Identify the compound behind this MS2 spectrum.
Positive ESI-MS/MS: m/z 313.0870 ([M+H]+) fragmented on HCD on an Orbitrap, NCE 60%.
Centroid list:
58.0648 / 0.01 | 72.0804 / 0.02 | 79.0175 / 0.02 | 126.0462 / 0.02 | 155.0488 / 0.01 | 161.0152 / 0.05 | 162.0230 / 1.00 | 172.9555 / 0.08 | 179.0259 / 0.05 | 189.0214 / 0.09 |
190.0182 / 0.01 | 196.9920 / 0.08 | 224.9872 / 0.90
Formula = C15H18Cl2N2O
Smiles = CN(C)CCNCc1ccc(-c2cc(Cl)cc(Cl)c2)o1
